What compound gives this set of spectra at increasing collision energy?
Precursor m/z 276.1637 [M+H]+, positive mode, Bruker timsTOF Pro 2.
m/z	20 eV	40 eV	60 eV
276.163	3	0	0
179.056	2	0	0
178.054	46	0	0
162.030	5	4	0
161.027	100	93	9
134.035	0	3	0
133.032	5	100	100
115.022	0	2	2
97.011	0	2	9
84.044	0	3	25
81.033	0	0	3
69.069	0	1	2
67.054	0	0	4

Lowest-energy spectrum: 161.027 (C6H9O3S+) on top. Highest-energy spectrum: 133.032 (C5H9O2S+) on top.
FORMULA	C13H25NO3S
SMILES	CCC(CC)(CC)NC(=O)CC1CCS(=O)(=O)C1
